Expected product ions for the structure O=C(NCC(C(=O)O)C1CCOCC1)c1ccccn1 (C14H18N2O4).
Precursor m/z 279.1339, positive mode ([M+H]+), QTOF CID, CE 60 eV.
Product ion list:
x = [77.0387, 78.0342, 79.0543, 91.0544, 95.0491, 97.0649, 106.0291];
y = [12, 100, 3, 8, 27, 2, 12];
annotation = ["C6H5+", "C5H4N+", "C6H7+", "C7H7+", "C6H7O+", "C6H9O+", "C6H4NO+"]
